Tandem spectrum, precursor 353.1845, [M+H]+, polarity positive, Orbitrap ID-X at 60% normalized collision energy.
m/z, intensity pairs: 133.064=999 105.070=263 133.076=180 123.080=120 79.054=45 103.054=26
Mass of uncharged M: 352.1787. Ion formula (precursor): C21H25N2O3+. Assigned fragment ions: 133.064 C9H9O+, 105.070 C8H9+, 79.054 C6H7+. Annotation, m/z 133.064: C9H9O+. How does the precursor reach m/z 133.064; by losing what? C12H16N2O2. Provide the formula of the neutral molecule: C21H24N2O3. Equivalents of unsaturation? 11. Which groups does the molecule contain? amide; lactam; methoxy; benzene ring. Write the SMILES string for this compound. COc1ccc(N2CC(CNC(=O)c3ccc(C)c(C)c3)CC2=O)cc1.
